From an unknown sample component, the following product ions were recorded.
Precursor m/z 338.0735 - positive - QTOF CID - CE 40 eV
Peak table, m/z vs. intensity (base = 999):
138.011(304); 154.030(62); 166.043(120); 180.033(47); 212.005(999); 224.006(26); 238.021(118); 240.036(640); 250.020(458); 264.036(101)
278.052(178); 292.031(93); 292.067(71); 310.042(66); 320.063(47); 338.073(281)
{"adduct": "[M+H]+", "neutral_losses": "C4H8O2 (C4H8O2) to 250.020", "formula": "C15H16ClN3O2S", "rdbe": "9", "smiles": "CCn1c(SCC2CCC(=O)O2)nnc1-c1cccc(Cl)c1"}
